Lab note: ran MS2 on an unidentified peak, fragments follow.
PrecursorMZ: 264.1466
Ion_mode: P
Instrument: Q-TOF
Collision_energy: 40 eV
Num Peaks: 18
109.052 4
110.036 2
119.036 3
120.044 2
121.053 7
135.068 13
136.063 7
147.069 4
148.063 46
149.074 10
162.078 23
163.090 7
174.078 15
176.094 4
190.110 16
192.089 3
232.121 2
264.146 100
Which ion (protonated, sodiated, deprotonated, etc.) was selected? [M+H]+. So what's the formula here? C12H17N5O2. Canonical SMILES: CC1(C)CN(c2ncnc3[nH]ncc23)CC(CO)O1. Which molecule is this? (6,6-dimethyl-4-{1H-pyrazolo[3,4-d]pyrimidin-4-yl}morpholin-2-yl)methanol.
